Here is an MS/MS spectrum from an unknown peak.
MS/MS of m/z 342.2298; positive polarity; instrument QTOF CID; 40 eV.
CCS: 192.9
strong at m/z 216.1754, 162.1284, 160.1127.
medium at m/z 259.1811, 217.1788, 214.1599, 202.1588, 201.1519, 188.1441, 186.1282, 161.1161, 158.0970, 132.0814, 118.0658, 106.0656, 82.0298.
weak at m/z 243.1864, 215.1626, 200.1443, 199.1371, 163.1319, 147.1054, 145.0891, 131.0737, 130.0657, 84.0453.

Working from [M+H]+: M = 342.2298 - 1.0073 = 341.2225 Da.
Mass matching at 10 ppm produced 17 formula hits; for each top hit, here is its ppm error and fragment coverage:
C16H28FN5O2 -0.5 ppm, 80%
C17H32N3O2P -2.0 ppm, 81%
C19H27N5O +2.8 ppm, 88%
The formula C19H27N5O best accounts for the observed fragments, at +2.8 ppm and RDBE 9.
Peak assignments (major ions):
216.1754 C15H22N+, loss of C4H6N4O
214.1599 C15H20N+, loss of C4H8N4O
201.1519 C14H19N+, loss of C5H9N4O
188.1441 C13H18N+, loss of C6H10N4O
162.1284 C11H16N+, loss of C8H12N4O
160.1127 C11H14N+, loss of C8H14N4O
132.0814 C9H10N+, loss of C10H18N4O
Answer: N-[1-(4-tert-butylphenyl)piperidin-4-yl]-1-methyl-1H-1,2,3-triazole-4-carboxamide; C19H27N5O; Cn1cc(C(=O)NC2CCN(c3ccc(C(C)(C)C)cc3)CC2)nn1
